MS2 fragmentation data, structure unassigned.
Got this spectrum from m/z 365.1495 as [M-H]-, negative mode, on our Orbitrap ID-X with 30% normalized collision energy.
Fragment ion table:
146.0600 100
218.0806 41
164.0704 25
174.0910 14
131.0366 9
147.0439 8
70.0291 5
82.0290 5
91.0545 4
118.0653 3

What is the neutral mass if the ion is [M-H]-? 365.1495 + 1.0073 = 366.1568 Da.
Only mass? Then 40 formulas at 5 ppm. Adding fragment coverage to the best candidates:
C15H23N6O3P -0.4 ppm, 100%
C16H23ClN6O2 -0.9 ppm, 100%
C14H19FN8O3 +1.0 ppm, 100%
C11H20F2N8O4 -2.1 ppm, 100%
C21H22N2O4 -3.2 ppm, 100%
Tie-break: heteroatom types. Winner C21H22N2O4 (-3.2 ppm, RDBE 12); runner-up C15H23N6O3P needs more element kinds.
My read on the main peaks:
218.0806 C12H12NO3-, loss of C9H9NO
174.0910 C11H12NO-, loss of C10H9NO3
164.0704 C9H10NO2-, loss of C12H11NO2
147.0439 C9H7O2-, loss of C12H14N2O2
146.0600 C9H8NO-, loss of C12H13NO3
131.0366 C8H5NO-, loss of C13H16NO3
91.0545 C7H7-, loss of C14H14N2O4
82.0290 C4H4NO-, loss of C17H17NO3
70.0291 C3H4NO-, loss of C18H17NO3
Candidate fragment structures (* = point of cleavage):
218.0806 *CCC(=O)NC(Cc1ccccc1)C(=O)O
174.0910 *CCn1ccc2cccc(OC)c21
164.0704 *NC(Cc1ccccc1)C(=O)O
147.0439 *C(Cc1ccccc1)C(=O)O
Classification: Amino acids, peptides, and analogues
Structure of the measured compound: EiM08-13459, C21H22N2O4, COc1cccc2ccn(CCC(=O)NC(Cc3ccccc3)C(=O)O)c12.
